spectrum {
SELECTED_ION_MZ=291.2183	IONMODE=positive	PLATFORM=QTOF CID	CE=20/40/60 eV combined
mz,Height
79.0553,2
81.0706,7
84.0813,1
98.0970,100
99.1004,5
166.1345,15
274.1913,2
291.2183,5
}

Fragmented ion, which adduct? [M+H]+. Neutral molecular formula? C16H26N4O. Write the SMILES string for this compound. Cn1nccc1C1CCN(C(=O)C2(N)CCCCC2)CC1.
